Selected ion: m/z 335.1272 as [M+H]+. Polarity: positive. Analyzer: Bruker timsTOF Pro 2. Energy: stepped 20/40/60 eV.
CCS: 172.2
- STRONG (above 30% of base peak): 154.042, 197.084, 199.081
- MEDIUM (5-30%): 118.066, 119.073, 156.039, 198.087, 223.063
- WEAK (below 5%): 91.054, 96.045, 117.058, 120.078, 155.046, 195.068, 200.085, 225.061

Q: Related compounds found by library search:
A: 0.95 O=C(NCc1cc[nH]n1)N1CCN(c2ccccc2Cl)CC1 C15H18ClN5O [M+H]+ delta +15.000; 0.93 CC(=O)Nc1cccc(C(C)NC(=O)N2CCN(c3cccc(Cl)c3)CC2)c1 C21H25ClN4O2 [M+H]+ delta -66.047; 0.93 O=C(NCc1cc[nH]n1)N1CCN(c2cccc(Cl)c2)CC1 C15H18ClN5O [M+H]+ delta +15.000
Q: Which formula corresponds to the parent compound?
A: C16H19ClN4O2
Q: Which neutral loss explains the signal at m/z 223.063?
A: C5H8N2O
Q: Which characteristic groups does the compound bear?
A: aniline nitrogen, urea, benzene ring, piperazine, aryl chloride
Q: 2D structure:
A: Clc1ccccc1N1CCN(C(=O)NCc2cc(C)no2)CC1
